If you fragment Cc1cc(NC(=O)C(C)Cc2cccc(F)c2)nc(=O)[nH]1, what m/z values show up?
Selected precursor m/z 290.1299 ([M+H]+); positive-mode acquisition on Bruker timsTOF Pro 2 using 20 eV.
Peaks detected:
290.1304 | 13 / 137.0766 | 19 / 126.0667 | 100 / 109.0451 | 12
CCS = 163.3
